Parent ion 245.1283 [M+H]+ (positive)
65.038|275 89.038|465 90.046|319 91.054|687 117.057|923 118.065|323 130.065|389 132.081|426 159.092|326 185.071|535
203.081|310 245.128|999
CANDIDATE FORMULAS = C14H16N2O2 (-0.6 ppm), C11H20ClF3 (+1.9 ppm), C9H17ClN6 (+2.9 ppm), C7H16N8S (-3.4 ppm), C9H16F4N2O (+4.7 ppm); 7 CHNOPSFCl formulas within 5 ppm
FORMULA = C14H16N2O2
FRAGMENTS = 203.081 C11H11N2O2+; 185.071 C11H9N2O+; 159.092 C10H11N2+; 91.054 C7H7+; 90.046 C7H6+; 89.038 C7H5+
SMILES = Cc1ccccc1-n1ncc(C(=O)O)c1C(C)C
INSTRUMENT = Orbitrap ID-X, MSn scans merged into one pseudo-MS2
COLLISION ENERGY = NCE 20/40/45/60 merged
